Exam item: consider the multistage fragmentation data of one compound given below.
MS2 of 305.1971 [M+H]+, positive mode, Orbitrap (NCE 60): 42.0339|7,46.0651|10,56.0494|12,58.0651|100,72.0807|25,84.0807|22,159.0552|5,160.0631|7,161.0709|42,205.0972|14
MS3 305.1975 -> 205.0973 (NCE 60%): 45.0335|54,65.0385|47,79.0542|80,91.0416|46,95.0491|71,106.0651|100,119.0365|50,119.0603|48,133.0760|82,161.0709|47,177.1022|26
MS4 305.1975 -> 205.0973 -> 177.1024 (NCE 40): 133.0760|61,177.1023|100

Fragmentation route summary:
C16H25N4O2+ -(C5H12N2)-> C11H13N2O2+ -(CO)-> C10H13N2O+
From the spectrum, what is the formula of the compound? C16H24N4O2. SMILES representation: CN(C)C1CN(C(=O)Nc2cccc(N3CCOCC3)c2)C1.
